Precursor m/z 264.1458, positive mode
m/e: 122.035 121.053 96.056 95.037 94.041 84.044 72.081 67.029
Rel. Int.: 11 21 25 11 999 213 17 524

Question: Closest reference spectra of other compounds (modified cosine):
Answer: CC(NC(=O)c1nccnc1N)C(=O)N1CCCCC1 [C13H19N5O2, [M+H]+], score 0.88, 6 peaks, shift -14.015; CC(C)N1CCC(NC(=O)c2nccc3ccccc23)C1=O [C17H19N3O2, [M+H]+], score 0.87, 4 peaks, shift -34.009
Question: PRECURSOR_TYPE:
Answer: [M+H]+
Question: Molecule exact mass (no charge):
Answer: 263.1382
Question: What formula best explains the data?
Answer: C12H17N5O2
Question: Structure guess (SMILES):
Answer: c1cnc(C(=O)NC2CCN(C(C)C)C2=O)c(N)n1
Question: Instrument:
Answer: Bruker timsTOF Pro 2
Question: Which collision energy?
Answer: 60 eV
Question: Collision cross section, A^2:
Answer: 159.0
